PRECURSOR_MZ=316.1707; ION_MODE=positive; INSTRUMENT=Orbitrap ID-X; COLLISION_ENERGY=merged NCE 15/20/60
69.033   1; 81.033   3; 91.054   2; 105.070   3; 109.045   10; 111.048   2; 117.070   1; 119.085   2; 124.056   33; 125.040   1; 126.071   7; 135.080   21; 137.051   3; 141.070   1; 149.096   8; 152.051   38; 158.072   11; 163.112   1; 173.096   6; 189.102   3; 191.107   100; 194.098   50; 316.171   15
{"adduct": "[M+H]+", "candidate_formulas": "C19H22FNO2 (-0.1 ppm), C11H26FN3O4S (+2.0 ppm), C14H23ClFN5 (+2.6 ppm); 14 CHNOPSFCl formulas within 5 ppm", "formula": "C19H22FNO2", "fragments": "194.098 C11H13FNO+; 191.107 C12H15O2+; 152.051 C8H7FNO+; 135.080 C9H11O+; 124.056 C7H7FN+", "smiles": "c1cc(CCCC(=O)Nc2cccc(F)c2C)c(C)cc1OC", "name": "N-(3-fluoro-2-methylphenyl)-4-(4-methoxy-2-methylphenyl)butanamide"}
